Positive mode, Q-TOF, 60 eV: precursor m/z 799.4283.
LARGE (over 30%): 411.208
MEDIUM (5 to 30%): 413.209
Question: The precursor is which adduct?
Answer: [2M+Na]+
Question: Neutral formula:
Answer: C22H32N2O2S
